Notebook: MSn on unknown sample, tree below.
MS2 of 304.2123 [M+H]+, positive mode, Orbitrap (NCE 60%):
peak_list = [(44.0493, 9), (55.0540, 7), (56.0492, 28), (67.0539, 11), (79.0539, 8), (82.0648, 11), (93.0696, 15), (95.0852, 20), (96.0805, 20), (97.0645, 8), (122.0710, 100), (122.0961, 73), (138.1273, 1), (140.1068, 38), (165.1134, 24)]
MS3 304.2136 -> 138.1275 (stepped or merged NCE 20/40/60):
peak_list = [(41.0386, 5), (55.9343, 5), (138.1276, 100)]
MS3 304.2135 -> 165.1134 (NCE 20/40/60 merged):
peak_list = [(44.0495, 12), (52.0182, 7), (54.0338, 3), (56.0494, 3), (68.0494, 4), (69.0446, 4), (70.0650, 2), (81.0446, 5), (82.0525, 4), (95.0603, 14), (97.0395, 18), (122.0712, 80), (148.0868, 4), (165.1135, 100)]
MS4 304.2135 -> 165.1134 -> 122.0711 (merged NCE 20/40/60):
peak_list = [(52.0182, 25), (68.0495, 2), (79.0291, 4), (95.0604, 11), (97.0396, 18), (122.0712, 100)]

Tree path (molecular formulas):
C16H26N5O+ -(C7H10N4O)-> C9H16N+
C16H26N5O+ -(C8H13NO)-> C8H13N4+ -(C2H5N)-> C6H8N3+
1. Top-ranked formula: C16H25N5O
2. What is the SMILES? O=C(CCC1CCNCC1)N1CCN(c2cnccn2)CC1
